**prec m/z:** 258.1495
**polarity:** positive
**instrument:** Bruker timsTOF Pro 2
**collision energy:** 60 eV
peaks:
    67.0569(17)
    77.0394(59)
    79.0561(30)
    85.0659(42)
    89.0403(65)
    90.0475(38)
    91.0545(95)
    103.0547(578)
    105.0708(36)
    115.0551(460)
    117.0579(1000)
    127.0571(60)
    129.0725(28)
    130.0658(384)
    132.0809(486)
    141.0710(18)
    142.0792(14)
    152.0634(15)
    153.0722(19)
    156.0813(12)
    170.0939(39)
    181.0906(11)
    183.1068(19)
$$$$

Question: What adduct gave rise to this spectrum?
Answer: [M+H-NH3]+
Question: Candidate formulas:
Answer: C13H23FN2O3 (-1.8 ppm), C16H22N2O2 (+2.4 ppm), C9H19FN8O (+8.0 ppm), C13H26N2O2S (-9.9 ppm); 9 CHNOPSFCl formulas within 10 ppm
Question: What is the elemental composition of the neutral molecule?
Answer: C16H22N2O2
Question: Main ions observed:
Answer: 132.0809 C9H10N+, 130.0658 C9H8N+, 117.0579 C8H7N+, 115.0551 C9H7+, 103.0547 C8H7+, 91.0545 C7H7+, 89.0403 C7H5+, 77.0394 C6H5+
Question: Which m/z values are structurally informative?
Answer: 91.0545 = benzyl/tropylium, 77.0394 = phenyl
Question: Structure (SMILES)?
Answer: COC1(CC(=O)NC2Cc3ccccc3C2N)CCC1
